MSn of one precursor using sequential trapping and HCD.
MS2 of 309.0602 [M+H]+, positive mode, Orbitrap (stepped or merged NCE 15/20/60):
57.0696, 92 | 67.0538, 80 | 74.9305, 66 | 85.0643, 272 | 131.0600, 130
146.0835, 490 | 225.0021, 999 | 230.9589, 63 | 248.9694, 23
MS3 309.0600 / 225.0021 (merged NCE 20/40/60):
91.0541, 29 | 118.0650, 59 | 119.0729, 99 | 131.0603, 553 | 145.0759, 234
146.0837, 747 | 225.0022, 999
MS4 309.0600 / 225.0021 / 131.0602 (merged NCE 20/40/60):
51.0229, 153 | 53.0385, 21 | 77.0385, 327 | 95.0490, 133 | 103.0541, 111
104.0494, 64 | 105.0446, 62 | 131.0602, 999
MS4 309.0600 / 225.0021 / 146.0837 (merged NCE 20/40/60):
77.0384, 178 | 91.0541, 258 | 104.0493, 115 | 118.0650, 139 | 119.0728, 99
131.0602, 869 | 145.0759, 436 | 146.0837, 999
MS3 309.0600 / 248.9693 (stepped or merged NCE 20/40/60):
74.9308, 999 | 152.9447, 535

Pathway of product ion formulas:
C14H18BrN2O+, minus C5H8O gives C9H10BrN2+, minus Br gives C9H10N2+
Determine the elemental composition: C14H17BrN2O
What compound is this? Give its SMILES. Cc1cc2c(cnn2C2CCCCO2)c(Br)c1C
